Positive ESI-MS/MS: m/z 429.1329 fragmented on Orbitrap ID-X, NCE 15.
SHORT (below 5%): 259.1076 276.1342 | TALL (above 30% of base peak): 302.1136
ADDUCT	[M+H]+
FORMULA	C21H21ClN4O4
FRAGMENTS	302.1136 C15H16N3O4+
RDBE	13
SMILES	c1(=O)ccc(-c2ccc(OC)c(OC)c2)nn1CCNC(=O)Nc1ccccc1Cl
